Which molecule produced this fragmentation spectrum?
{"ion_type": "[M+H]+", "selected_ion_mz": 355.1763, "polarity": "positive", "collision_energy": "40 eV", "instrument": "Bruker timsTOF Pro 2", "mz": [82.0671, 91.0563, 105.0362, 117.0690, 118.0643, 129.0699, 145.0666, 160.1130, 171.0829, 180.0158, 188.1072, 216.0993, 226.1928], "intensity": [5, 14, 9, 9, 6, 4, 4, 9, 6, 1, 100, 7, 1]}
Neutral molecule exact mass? 354.1692
Elemental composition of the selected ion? C19H23N4O3+
Neutral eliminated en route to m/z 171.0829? C7H12N4O2
Assigned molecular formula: C19H22N4O3
Substructure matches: amide, lactam, benzene ring
Proposed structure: Cn1cc(NC(=O)C(c2ccccc2)N2CCCCC2=O)cc1C(N)=O
